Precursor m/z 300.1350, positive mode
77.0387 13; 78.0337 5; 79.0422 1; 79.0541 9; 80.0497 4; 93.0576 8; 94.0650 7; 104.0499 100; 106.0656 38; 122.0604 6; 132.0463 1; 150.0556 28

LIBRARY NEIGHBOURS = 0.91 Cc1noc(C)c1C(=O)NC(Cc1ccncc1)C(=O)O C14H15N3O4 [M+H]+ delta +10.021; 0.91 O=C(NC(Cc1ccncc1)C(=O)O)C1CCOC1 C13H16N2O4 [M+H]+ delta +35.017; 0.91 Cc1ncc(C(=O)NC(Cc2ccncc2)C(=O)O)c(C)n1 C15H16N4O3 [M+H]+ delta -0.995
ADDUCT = [M+H]+
NEUTRAL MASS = 299.1270
CANDIDATE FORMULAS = C16H17N3O3 (+2.4 ppm), C9H22FN5OS2 (+9.2 ppm), C10H22ClN3O5 (+9.8 ppm); 31 CHNOPSFCl formulas within 10 ppm
FORMULA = C16H17N3O3
SMILES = CCc1ccnc(C(=O)NC(Cc2ccncc2)C(=O)O)c1
INSTRUMENT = Bruker timsTOF Pro 2
COLLISION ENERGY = 60 eV
CCS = 176.5
